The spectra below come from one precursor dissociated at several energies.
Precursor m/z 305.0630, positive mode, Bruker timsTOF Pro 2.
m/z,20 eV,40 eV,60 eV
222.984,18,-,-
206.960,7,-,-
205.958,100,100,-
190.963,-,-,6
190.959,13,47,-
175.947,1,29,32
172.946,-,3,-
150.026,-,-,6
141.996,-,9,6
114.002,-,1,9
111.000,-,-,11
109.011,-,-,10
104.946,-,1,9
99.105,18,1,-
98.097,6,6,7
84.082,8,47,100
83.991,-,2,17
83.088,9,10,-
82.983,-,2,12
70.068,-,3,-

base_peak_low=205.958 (C5H4NO4S2+); base_peak_high=84.082 (C5H10N+)
{"adduct": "[M+H]+", "fragments": "222.984 C5H7N2O4S2+, 205.958 C5H4NO4S2+, 190.959 C4H3N2O3S2+, 175.947 C4H2NO3S2+, 99.105 C6H13N+, 84.082 C5H10N+, 83.991 C3H2NS+, 82.983 C3HNS+", "formula": "C11H16N2O4S2", "smiles": "CCC1(CNS(=O)(=O)c2csnc2C(=O)OC)CC1"}
